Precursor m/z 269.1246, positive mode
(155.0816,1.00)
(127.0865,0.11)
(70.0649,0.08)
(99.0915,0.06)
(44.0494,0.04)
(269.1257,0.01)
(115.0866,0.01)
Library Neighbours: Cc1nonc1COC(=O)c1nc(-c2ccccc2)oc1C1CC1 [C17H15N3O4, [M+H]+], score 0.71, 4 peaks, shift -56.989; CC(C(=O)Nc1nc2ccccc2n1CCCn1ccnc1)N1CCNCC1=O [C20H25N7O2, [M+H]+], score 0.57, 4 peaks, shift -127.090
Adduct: [M+H]+
Neutral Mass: 268.1172
Formula: C11H16N4O4
Class: Organic acids and derivatives > Carboxylic acids and derivatives > Amino acids, peptides, and analogues
Smiles: CC(CN1CC(=O)NC(=O)C1)N1CC(=O)NC(=O)C1
Name: Dexrazoxane
Instrument: Orbitrap ID-X
Collision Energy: 20% (normalized)
